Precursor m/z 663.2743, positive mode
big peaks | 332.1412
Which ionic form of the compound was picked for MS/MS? [2M+H]+. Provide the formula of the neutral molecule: C17H18FN3O3. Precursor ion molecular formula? C34H37F2N6O6+. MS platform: Bruker timsTOF Pro 2. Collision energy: 20 eV. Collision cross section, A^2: 245.5.
